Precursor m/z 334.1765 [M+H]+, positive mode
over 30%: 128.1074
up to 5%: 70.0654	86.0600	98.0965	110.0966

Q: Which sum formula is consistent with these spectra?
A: C17H23N3O4
Q: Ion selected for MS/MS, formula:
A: C17H24N3O4+
Q: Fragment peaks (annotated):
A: 128.1074 C7H14NO+, 110.0966 C7H12N+, 70.0654 C4H8N+
Q: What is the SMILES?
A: COc1ccc(-c2noc(CN3CC(C)OCC3C)n2)cc1OC
Q: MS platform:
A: Bruker timsTOF Pro 2
Q: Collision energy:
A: 20/40/60 eV combined
Q: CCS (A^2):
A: 186.8
